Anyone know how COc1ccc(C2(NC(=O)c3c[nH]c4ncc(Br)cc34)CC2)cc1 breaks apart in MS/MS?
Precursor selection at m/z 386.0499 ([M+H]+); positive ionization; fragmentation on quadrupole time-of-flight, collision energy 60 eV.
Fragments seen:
78.048 (0.181); 94.041 (0.138); 116.038 (0.263);
117.045 (0.156); 118.054 (0.619); 132.054 (0.085);
143.024 (0.119); 144.032 (0.306); 156.067 (0.144);
162.092 (0.121); 180.054 (0.110); 194.953 (0.121);
196.972 (0.276); 209.977 (0.123); 218.087 (0.108);
220.075 (0.079); 222.952 (1.000); 313.995 (0.081);
325.001 (0.087)
